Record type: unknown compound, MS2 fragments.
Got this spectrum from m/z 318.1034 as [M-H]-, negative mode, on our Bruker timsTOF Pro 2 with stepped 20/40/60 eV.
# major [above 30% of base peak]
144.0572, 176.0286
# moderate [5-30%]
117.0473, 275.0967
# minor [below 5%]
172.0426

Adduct [M-H]- -> M = 318.1034 + 1.0073 = 319.1107 Da
Taking C14H17N5O2S from the 52 candidates at 10 ppm (+1.2 ppm error, RDBE 9).
Subformula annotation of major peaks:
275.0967 C13H15N4OS-, loss of isocyanic acid (CHNO)
176.0286 C8H6N3S-, loss of C6H10N2O2
144.0572 C8H6N3-, loss of C6H10N2O2S
Structural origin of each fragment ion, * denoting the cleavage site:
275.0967 *NC(=O)C(Sc1nncn1-c1ccccc1)C(C)C
176.0286 *Sc1nncn1-c1ccccc1
144.0572 *c1nncn1-c1ccccc1
Spectrum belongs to {3-methyl-2-[(4-phenyl-4H-1,2,4-triazol-3-yl)sulfanyl]butanoyl}urea (C14H17N5O2S); structure given as CC(C)C(Sc1nncn1-c1ccccc1)C(=O)NC(N)=O.
